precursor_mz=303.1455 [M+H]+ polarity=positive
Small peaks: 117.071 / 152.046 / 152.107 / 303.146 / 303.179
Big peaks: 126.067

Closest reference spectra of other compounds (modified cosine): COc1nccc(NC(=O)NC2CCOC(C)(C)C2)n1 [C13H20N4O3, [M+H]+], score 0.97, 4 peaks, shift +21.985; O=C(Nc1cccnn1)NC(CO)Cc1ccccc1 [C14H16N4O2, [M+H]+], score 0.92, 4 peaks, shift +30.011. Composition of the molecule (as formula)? C15H18N4O3. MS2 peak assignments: 152.107 C9H14NO+; 152.046 C6H6N3O2+; 126.067 C5H8N3O+. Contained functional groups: alcohol; urea; benzene ring. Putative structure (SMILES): Cn1ccnc(NC(=O)NC(CO)Cc2ccccc2)c1=O. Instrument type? Bruker timsTOF Pro 2. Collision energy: 20 eV. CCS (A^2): 168.6.
